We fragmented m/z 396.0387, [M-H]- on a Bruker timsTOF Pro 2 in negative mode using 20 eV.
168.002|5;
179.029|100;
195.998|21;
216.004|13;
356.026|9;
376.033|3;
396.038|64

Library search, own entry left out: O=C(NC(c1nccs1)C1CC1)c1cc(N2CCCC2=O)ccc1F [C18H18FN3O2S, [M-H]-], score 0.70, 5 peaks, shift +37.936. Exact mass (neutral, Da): 397.0463. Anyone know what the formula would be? C17H14ClF2N3O2S. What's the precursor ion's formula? C17H13ClF2N3O2S-. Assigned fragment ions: 356.026 C17H11ClN3O2S-; 179.029 C8H7N2OS-; 168.002 C8H4ClFN-. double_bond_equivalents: 11. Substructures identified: amide; benzene ring; thiophene; pyrimidine; aryl chloride. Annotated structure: Cc1c(C(=O)NCC(F)(F)c2ccc(Cl)cc2)sc2ncn(C)c(=O)c12.
